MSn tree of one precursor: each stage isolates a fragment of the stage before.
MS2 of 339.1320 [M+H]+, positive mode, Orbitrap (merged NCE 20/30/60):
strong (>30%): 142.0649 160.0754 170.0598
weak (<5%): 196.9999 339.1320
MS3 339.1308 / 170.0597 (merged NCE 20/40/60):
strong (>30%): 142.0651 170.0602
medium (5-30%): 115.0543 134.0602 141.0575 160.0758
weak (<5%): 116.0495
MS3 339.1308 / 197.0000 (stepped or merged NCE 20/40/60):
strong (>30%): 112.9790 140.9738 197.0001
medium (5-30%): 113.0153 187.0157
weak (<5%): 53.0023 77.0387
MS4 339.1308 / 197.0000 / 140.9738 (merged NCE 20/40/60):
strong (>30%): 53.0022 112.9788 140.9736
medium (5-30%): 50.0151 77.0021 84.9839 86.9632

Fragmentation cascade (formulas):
C17H18F3N2O2+, minus C6H10F3NO gives C11H8NO+
{"formula": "C17H17F3N2O2", "smiles": "O=C(Cc1cccc2cccnc12)N1CCC(O)(C(F)(F)F)CC1"}
